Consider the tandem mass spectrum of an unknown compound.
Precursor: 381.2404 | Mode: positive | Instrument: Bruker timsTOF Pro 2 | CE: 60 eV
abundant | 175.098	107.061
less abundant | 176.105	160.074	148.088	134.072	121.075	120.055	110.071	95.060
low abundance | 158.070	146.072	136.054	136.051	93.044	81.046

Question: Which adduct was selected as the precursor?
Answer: [M+H-NH3]+
Question: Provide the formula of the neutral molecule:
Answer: C21H31N7O
Question: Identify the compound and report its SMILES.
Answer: Cn1ccnc1C(NC(=O)NCC1(N)C2CC3CC(C2)CC1C3)c1nccn1C
